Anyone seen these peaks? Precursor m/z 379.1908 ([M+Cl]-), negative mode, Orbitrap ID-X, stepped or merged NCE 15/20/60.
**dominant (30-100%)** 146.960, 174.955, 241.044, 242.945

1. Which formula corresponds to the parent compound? C19H28N4O2
2. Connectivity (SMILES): CN1CCN(C(=O)c2ccccc2NC(=O)NC2CCCCC2)CC1
